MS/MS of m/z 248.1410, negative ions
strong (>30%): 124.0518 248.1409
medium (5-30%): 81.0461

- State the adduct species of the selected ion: [M-H]-
- Top-ranked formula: C13H19N3O2
- Proposed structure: N(C(=O)CC1CCCCC1)c1cc(C)[nH]c(=O)n1
- What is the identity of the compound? 2-cyclohexyl-N-(6-methyl-2-oxo-1,2-dihydropyrimidin-4-yl)acetamide
- Instrument: Bruker timsTOF Pro 2
- Energy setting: 20/40/60 eV combined
- CCS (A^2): 166.3
